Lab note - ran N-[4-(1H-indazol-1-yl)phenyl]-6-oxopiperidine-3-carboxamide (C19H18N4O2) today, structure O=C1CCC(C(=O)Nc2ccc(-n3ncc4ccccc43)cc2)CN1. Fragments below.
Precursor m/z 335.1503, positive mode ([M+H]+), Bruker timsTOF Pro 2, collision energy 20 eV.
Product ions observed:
# Tall
335.151	210.104
# Medium
306.125	98.060
# Short
318.123	126.056
Ion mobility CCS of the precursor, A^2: 178.7
